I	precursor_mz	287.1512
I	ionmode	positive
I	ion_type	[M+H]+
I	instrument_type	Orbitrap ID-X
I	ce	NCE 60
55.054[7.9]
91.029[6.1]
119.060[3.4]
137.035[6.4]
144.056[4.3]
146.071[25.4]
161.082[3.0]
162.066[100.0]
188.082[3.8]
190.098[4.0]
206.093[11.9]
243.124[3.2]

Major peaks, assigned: 188.082 C10H10N3O+, 146.071 C8H8N3+, 144.056 C8H6N3+, 91.029 C5H3N2+, 55.054 C4H7+. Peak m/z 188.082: C10H10N3O+. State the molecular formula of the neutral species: C15H18N4O2. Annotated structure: CC1(c2nc(-c3ccnc(N4CCOCC4)c3)no2)CC1.
